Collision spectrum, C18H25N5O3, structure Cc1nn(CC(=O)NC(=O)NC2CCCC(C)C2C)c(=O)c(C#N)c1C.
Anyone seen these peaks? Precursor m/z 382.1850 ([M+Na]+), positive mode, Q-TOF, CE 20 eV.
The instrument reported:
255.0490 100
382.1865 83
229.0703 28
230.0548 8
CCS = 198.7
